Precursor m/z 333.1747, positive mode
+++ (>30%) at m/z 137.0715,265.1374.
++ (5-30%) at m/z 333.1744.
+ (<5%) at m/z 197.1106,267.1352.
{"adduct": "[M+H]+", "formula": "C17H24N4OS", "fragments": "265.1374 C14H21N2OS+, 137.0715 C7H9N2O+", "smiles": "Cc1sc(C2CCCN(C(=O)CCCn3cccn3)C2)nc1C", "instrument": "Bruker timsTOF Pro 2", "collision_energy": "20 eV", "ccs": "168.9"}
